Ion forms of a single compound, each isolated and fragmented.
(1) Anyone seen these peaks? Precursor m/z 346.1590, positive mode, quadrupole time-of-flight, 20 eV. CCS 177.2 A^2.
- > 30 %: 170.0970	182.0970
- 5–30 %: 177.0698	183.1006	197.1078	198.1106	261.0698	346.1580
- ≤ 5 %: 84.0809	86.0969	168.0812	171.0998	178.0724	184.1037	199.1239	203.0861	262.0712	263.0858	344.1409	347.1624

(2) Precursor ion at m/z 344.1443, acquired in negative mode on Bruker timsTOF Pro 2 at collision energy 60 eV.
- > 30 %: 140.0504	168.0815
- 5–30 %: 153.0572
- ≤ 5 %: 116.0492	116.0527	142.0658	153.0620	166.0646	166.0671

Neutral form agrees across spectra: 345.1517 from 346.1590 as [M+H]+, 345.1516 from 344.1443 as [M-H]-.
Anyone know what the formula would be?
C18H23N3O2S
Peak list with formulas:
from the [M+H]+ precursor, 261.0698 C13H13N2O2S+; 197.1078 C13H13N2+; 182.0970 C13H12N+; 170.0970 C12H12N+
Please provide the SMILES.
O=S(=O)(N1CC=C(c2c[nH]c3ccccc23)CC1)N1CCCCC1
Chemical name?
3-[1-(piperidine-1-sulfonyl)-1,2,3,6-tetrahydropyridin-4-yl]-1H-indole
